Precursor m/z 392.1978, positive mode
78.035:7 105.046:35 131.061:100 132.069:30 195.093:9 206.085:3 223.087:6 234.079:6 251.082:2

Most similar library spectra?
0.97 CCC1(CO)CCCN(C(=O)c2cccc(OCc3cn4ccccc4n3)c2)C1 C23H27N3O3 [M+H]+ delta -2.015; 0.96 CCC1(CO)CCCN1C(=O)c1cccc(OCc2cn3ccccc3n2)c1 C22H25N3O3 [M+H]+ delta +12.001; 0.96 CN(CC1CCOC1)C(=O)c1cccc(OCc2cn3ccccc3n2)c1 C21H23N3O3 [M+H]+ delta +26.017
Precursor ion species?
[M+H]+
Candidate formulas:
C10H24F3N9O4 (+0.5 ppm), C23H25N3O3 (+2.4 ppm), C28H25NO (-7.9 ppm); 78 CHNOPSFCl formulas within 10 ppm
Composition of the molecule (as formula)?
C23H25N3O3
Product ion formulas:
234.079 C15H10N2O+, 223.087 C14H11N2O+, 195.093 C13H11N2+, 131.061 C8H7N2+, 78.035 C5H4N+
Precursor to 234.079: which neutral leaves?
C8H16NO2
Proposed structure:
O=C(c1cccc(OCc2cn3ccccc3n2)c1)N(CC1CCOC1)C1CC1
Instrument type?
Bruker timsTOF Pro 2
Which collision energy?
60 eV
Collision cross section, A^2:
190.1
